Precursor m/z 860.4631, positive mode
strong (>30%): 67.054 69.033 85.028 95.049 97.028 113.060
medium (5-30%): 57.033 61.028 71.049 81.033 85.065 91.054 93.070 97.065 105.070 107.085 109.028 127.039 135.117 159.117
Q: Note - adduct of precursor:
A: [M+NH4]+
Q: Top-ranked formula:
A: C42H66O17
Q: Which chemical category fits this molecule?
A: Steroid lactones
Q: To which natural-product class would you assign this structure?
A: Terpenoids > Steroids
Q: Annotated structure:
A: COC1CC(OC2CCC3(C)C(CCC4C3CCC3(C)C(C5=CC(=O)OC5)CCC43O)C2)OC(C)C1OC1OC(COC2OC(CO)C(O)C(O)C2O)C(O)C(O)C1O
Q: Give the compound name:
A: Echujin
Q: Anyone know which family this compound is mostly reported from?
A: Apocynaceae
Q: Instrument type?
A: Orbitrap ID-X
Q: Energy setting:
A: NCE 60
